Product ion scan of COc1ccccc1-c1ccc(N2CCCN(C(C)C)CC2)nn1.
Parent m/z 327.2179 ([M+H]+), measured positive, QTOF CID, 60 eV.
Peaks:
mass/charge | Intensity | annotation
171.0552 | 296 | C10H7N2O+
185.0717 | 257 | C11H9N2O+
198.0668 | 289 | C11H8N3O+
199.0771 | 297 | 
212.0827 | 513 | C12H10N3O+
214.0983 | 415 | C12H12N3O+
226.0980 | 999 | C13H12N3O+
CCS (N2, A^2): 181.7
